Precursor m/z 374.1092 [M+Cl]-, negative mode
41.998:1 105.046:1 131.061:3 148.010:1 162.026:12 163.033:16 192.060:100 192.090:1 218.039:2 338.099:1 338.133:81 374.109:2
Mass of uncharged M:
339.1405
What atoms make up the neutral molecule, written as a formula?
C19H21N3OS
Assigned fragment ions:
338.133 C19H20N3OS-; 192.060 C9H10N3S-; 163.033 C8H7N2S-; 162.026 C8H6N2S-
Total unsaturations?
11
Any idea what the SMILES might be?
CCC(C(=O)NCCc1ncc(-c2cccs2)[nH]1)c1ccccc1
MS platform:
Orbitrap ID-X, MSn scans merged into one pseudo-MS2
Which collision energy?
merged NCE 15/20/40/60
